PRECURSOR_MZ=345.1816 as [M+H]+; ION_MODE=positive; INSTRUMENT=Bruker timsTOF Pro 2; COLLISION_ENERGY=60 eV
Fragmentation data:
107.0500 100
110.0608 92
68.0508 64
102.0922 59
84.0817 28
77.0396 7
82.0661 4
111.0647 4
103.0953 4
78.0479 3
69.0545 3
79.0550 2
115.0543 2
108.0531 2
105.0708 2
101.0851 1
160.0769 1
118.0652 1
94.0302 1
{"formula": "C19H24N2O4", "smiles": "Cc1noc(C)c1COc1ccc(CC(=O)N2CCOC(C)C2)cc1", "name": "2-{4-[(3,5-dimethyl-1,2-oxazol-4-yl)methoxy]phenyl}-1-(2-methylmorpholin-4-yl)ethan-1-one"}
